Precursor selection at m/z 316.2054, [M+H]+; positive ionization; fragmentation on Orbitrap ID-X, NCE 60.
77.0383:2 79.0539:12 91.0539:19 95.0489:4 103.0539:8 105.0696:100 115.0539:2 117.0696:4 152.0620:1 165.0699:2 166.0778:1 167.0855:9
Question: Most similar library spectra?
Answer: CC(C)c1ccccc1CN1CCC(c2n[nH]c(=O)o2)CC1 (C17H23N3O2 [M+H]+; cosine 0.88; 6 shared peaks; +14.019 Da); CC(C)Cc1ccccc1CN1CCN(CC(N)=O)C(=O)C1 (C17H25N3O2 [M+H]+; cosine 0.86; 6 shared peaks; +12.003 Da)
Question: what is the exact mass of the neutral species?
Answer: 315.1987
Question: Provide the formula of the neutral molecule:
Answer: C23H25N
Question: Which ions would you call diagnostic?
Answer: 91.0539 = benzyl/tropylium, 77.0383 = phenyl
Question: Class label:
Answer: Benzene and substituted derivatives / Diphenylmethanes
Question: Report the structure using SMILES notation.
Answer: CC(NCCC(c1ccccc1)c1ccccc1)c1ccccc1
Question: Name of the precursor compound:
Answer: fendiline
